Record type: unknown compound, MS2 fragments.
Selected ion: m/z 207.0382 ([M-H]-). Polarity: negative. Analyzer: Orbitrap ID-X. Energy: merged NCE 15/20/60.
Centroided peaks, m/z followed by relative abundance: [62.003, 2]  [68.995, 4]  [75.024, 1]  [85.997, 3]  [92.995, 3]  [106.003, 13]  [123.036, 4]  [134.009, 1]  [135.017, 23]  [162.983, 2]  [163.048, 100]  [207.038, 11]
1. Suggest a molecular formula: C7H7F3N2O2
2. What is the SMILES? OC(=O)c1cnn(CC)c1C(F)(F)F
